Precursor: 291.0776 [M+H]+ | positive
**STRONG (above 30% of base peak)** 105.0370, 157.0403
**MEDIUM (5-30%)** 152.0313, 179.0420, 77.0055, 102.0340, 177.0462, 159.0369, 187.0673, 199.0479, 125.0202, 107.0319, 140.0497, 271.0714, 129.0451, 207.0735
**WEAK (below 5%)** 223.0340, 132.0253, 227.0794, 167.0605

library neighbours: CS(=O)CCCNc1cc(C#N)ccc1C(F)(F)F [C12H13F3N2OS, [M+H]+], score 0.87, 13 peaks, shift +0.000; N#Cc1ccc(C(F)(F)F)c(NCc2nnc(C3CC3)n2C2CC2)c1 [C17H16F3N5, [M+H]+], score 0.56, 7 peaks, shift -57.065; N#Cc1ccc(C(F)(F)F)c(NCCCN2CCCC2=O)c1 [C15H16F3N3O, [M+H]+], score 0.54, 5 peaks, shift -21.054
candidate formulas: C12H13F3N2OS (+0.9 ppm), C11H12F2N2O5 (-3.8 ppm), C8H20FN2O2PS2 (+5.3 ppm), C10H20Cl2O5 (+5.3 ppm), C11H11N6O2P (+7.6 ppm); 54 CHNOPSFCl formulas within 10 ppm
formula: C12H13F3N2OS
fragments: 179.0420 C9H5F2N2+; 105.0370 C4H9OS+; 77.0055 C2H5OS+
groups: aniline nitrogen, nitrile, benzene ring, trifluoromethyl
name: 5-[(3-methanesulfinylpropyl)amino]-2-(trifluoromethyl)benzonitrile
smiles: N#Cc1cc(NCCCS(C)=O)ccc1C(F)(F)F
instrument: Bruker timsTOF Pro 2
collision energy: 20/40/60 eV combined
ccs: 160.1
